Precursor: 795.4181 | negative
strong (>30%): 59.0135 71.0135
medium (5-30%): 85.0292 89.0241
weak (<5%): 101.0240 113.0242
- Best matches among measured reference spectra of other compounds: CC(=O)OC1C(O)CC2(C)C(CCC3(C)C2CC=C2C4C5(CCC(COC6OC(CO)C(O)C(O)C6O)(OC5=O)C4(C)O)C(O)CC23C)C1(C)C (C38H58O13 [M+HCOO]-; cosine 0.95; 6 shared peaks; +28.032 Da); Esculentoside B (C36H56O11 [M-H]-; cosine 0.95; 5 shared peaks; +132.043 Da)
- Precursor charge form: [M-H]-
- Uncharged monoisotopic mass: 796.4245
- what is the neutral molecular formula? C41H64O15
- Peak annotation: 89.0241 C3H5O3-; 85.0292 C4H5O2-; 71.0135 C3H3O2-; 59.0135 C2H3O2-
- Likely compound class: Lipids and lipid-like molecules > Prenol lipids > Terpene glycosides
- Biosynthetic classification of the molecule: Terpenoids / Triterpenoids
- Annotation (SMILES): CC1(C)CCC2(C(=O)OC3OC(CO)C(O)C(O)C3O)C(O)CC3(C)C(=CCC4C5(C)CCC(OC6OCC(O)C(O)C6O)C(C)(C(=O)O)C5CCC43C)C2C1
- Compound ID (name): Dianchinenoside B
- Found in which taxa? Dianthus chinensis, Dianthus versicolor
- Instrument: Orbitrap ID-X
- Collision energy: NCE 60%
